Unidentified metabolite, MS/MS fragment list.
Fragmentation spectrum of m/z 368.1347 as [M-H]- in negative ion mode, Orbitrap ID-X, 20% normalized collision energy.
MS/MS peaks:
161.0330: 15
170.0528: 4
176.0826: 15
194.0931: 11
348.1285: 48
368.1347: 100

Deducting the [M-H]- adduct from the precursor gives 368.1347 + 1.0073 = 369.1420 Da.
Taking C16H18F3N5O2 from the 40 candidates at 5 ppm (+1.9 ppm error, RDBE 9).
Major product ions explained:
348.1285 C16H16F2N5O2-, loss of hydrogen fluoride (FH)
194.0931 C9H12N3O2-, loss of C7H5F3N2
176.0826 C9H10N3O-, loss of C7H7F3N2O
170.0528 C7H6F2N3-, loss of C9H11FN2O2
161.0330 C6H4F3N2-, loss of C10H13N3O2
The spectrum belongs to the C16H18F3N5O2 compound CC1Cc2c(C(=O)N3CCc4[nH]nc(C(F)(F)F)c4C3)n[nH]c2C(C)O1.
